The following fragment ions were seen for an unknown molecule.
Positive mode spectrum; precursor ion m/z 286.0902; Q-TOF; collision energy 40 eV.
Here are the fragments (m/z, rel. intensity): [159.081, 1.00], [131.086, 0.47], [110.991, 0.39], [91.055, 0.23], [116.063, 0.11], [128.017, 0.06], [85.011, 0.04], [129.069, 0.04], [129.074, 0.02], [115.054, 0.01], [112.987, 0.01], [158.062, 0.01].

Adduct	[M+H-H2O]+
Neutral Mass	303.0929
Formula	C16H17NO3S
Groups	carboxylic acid; amide; benzene ring; thiophene
Smiles	Cc1cccc(CC(CNC(=O)c2cccs2)C(=O)O)c1
